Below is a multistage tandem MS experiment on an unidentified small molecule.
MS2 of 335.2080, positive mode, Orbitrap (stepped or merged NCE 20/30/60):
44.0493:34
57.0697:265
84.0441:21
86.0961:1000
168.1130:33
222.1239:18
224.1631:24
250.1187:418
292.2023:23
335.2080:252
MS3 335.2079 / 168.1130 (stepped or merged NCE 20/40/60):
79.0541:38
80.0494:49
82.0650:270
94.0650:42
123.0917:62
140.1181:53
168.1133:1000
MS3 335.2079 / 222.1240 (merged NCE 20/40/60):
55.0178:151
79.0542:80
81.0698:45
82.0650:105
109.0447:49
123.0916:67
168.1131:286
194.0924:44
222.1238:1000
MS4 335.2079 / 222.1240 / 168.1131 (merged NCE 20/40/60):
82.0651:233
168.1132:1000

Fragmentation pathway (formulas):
C17H27N4O3+, minus C9H13NO2 gives C8H14N3O+
C17H27N4O3+, minus C6H11NO gives C11H16N3O2+, minus C3H2O gives C8H14N3O+
{"adduct": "[M+H]+", "formula": "C17H26N4O3", "smiles": "CC(C)CN1CC(C(=O)N2CCC(Cc3ncon3)CC2)CC1=O"}
